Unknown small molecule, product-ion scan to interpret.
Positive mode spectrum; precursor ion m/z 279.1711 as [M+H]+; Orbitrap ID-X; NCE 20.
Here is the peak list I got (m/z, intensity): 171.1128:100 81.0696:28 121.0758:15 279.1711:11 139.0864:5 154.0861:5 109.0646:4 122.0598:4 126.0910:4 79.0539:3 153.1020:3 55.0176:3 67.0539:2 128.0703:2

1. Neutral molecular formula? C15H22N2O3
2. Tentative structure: COCC1(c2noc(C3CC3C3CC3)n2)CCOCC1
